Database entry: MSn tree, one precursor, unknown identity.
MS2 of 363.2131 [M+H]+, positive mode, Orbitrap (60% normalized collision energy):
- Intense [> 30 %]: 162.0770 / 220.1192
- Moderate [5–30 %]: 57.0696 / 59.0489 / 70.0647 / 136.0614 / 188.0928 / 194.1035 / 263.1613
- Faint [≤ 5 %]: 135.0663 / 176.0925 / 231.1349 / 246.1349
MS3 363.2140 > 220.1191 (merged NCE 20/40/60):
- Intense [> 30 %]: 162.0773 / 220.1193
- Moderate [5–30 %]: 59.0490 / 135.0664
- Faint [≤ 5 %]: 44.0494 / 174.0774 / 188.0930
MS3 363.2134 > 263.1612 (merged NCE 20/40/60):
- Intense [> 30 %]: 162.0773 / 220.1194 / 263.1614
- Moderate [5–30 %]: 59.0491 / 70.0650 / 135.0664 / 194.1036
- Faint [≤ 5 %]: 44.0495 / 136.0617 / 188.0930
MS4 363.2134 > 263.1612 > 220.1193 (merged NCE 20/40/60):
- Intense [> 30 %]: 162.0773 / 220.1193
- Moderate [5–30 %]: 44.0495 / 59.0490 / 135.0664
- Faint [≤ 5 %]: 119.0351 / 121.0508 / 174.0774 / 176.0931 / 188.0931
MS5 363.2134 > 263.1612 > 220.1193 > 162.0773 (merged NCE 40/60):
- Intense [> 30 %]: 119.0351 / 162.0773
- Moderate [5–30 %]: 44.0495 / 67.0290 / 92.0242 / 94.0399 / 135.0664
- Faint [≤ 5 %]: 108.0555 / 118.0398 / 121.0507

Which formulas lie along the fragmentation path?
C17H27N6O3+ -(C7H13NO2)-> C10H14N5O+
C17H27N6O3+ -(C5H8O2)-> C12H19N6O+ -(C2H5N)-> C10H14N5O+ -(C3H6O)-> C7H8N5+
Neutral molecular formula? C17H26N6O3
Translate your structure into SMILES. COCCn1cnc2c(N3CCN(C(=O)OC(C)(C)C)CC3)ncnc21
